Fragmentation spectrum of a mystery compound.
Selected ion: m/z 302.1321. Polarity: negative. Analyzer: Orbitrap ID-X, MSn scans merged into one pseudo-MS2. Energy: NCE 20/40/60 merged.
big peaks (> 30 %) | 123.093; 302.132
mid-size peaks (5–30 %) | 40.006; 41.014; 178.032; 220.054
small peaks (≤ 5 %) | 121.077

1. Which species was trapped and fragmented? [M-H]-
2. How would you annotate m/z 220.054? C10H10N3OS-
3. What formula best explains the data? C16H21N3OS
4. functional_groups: thiophene, pyrimidine
5. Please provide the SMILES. O=c1[nH]c(NC2CCCCC2)nc2sc3c(c12)CCCC3
